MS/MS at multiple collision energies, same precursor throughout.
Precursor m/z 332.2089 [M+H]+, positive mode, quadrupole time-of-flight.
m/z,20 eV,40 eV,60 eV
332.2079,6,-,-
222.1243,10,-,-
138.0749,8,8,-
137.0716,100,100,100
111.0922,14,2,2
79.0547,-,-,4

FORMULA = C17H25N5O2
SMILES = CCc1nnc(CC2CCC(NC(=O)c3c(C)nn(C)c3C)C2)o1
